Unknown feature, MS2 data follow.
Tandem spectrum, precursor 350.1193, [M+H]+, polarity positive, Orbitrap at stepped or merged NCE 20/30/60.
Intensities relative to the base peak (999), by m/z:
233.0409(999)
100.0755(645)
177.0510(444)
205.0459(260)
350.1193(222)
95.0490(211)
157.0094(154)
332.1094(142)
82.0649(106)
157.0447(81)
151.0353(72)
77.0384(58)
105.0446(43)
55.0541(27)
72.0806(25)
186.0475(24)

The [M+H]+ assignment implies a neutral mass of 350.1193 - 1.0073 = 349.1120 Da.
Elemental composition C18H17F2NO4 (-1.5 ppm, RDBE 10), picked from 45 formulas within 5 ppm.
Main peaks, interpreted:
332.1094 C18H16F2NO3+, loss of water (H2O)
233.0409 C13H7F2O2+, loss of C5H11NO2
205.0459 C12H7F2O+, loss of C6H11NO3
177.0510 C11H7F2+, loss of C7H11NO4
157.0447 C11H6F+, loss of C7H12FNO4
157.0094 C7H3F2O2+, loss of C11H15NO2
100.0755 C5H10NO+, loss of C13H8F2O3
95.0490 C6H7O+, loss of C12H11F2NO3
82.0649 C5H8N+, loss of C13H10F2O4
Here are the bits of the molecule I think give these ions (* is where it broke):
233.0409 *C(=O)c1cc(F)c(Oc2ccccc2)c(F)c1
205.0459 *c1cc(F)c(Oc2ccccc2)c(F)c1
157.0094 *Oc1c(F)cc(C(*)=O)cc1F
95.0490 *Oc1ccccc1
Taken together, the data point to O=C(c1cc(F)c(Oc2ccccc2)c(F)c1)N1CC(O)CC1CO (C18H17F2NO4).
Configuration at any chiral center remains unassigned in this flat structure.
